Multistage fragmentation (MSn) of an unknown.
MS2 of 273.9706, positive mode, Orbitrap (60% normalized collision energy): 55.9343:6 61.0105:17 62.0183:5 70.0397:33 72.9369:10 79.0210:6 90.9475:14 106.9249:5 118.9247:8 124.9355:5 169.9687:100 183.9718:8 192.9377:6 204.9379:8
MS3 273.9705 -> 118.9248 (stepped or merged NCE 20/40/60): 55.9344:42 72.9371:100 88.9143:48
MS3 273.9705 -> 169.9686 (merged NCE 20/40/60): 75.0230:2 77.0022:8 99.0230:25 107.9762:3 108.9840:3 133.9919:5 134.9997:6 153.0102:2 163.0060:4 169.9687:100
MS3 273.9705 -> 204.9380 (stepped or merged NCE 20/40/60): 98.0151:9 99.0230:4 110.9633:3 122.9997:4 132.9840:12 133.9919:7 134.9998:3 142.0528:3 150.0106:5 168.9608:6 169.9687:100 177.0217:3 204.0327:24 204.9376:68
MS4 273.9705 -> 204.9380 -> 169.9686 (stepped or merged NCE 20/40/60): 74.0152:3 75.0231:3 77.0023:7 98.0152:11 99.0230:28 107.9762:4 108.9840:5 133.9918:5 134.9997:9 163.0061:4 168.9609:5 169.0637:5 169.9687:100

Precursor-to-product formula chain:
C10H7Cl3N3+ -(C2H3ClN3)-> C8H4Cl2+
C10H7Cl3N3+ -(C2H3N3)-> C8H4Cl3+ -(Cl)-> C8H4Cl2+
Adduct: [M+H]+
Formula: C10H6Cl3N3
Class: Benzene and substituted derivatives / Halobenzenes
Smiles: ClC(=Cn1cncn1)c1ccc(Cl)cc1Cl
Name: Loreclezole
